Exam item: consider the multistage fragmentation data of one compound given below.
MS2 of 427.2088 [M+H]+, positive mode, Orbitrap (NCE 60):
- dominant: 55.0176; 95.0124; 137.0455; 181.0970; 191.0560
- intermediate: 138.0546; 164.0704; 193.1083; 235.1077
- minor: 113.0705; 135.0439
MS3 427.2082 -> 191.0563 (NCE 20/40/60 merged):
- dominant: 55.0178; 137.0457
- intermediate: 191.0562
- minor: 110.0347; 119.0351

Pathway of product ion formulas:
C21H27N6O4+ -(C13H20N2O2)-> C8H7N4O2+
- Which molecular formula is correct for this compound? C21H26N6O4
- Structure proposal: CC(C)(C)n1ncc2c(=O)n(CCC(=O)N3CCN(C(=O)c4ccco4)CC3)cnc21
